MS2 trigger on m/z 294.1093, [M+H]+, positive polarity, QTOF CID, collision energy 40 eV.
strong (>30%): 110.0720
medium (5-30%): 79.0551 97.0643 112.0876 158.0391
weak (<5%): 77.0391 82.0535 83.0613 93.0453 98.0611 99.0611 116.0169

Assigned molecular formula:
C11H17F2N3O2S
Structural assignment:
CN(c1ccn(C)n1)S(=O)(=O)CC1C(C)(C)C1(F)F
